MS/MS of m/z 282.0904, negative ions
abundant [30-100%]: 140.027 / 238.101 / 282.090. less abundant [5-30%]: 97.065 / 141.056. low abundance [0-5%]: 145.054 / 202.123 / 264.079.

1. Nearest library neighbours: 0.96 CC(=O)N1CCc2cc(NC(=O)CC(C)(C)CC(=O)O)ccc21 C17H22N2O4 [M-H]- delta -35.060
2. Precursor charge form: [M-H]-
3. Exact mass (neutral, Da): 283.0975
4. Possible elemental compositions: C14H18ClNO3 (+0.5 ppm), C9H19Cl2N5O (+3.6 ppm), C12H15ClFN5 (-8.2 ppm); 28 CHNOPSFCl formulas within 10 ppm
5. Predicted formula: C14H18ClNO3
6. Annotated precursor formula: C14H17ClNO3-
7. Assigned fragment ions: 238.101 C13H17ClNO-; 141.056 C7H9O3-; 140.027 C7H7ClN-; 97.065 C6H9O-
8. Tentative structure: Cc1ccc(NC(=O)CC(C)(C)CC(=O)O)cc1Cl
9. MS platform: Bruker timsTOF Pro 2
10. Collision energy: stepped 20/40/60 eV
11. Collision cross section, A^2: 168.0
